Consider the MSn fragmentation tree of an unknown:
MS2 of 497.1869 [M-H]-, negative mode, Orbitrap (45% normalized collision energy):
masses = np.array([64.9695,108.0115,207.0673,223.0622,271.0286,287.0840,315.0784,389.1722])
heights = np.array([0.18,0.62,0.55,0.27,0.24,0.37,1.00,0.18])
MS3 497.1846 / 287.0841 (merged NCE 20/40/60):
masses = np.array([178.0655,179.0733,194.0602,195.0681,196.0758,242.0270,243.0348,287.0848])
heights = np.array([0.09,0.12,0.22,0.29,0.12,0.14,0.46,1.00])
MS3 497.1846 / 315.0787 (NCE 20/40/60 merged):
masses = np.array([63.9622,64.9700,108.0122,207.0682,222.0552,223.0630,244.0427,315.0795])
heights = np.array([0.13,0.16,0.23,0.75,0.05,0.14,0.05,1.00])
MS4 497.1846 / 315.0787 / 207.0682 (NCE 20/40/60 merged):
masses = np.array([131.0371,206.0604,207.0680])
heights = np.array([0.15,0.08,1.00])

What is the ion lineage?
C25H29N4O5S-, minus C7H18N2O3S gives C18H11N2O2-
C25H29N4O5S-, minus C6H18N2O2S gives C19H11N2O3-, minus C5H2NO2 gives C14H9NO-
MolecularFormula: C25H30N4O5S
Connectivity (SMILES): c1ncccc1C1C(=C(O)c2ccc(S(=O)(=O)N(C)C)cc2)C(=O)C(=O)N1CCN1CCCCC1
